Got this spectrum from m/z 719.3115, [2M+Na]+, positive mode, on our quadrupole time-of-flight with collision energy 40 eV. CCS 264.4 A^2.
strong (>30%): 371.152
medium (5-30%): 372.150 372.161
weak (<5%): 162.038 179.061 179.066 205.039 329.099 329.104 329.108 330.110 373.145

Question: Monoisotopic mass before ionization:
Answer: 348.1620
Question: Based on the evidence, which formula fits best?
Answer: C17H24N4O2S
Question: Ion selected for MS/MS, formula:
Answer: C34H48N8NaO4S2+
Question: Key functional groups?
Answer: urea, pyridine, thiazole
Question: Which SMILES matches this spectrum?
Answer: Cc1cnc(C(C)(C)NC(=O)NCc2cccnc2OC(C)C)s1
